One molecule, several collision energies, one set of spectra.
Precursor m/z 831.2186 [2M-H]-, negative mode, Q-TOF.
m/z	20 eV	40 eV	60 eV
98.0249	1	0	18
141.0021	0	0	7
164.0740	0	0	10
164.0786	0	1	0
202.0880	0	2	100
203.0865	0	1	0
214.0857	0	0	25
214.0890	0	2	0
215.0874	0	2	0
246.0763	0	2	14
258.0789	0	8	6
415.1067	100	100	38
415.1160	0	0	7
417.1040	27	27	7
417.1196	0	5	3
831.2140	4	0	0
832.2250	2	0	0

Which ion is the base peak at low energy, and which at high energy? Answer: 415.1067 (C21H20ClN2O5-) and 202.0880 (C12H12NO2-), respectively.
Fragment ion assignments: 415.1067 C21H20ClN2O5-; 246.0763 C13H12NO4-; 202.0880 C12H12NO2-; 98.0249 C4H4NO2-. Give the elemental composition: C21H21ClN2O5. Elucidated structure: C(=O)(O)C(Cc1ccccc1)NC(=O)C1CC(=O)N(c2cc(Cl)ccc2OC)C1. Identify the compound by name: 2-{[1-(5-chloro-2-methoxyphenyl)-5-oxopyrrolidin-3-yl]formamido}-3-phenylpropanoic acid.
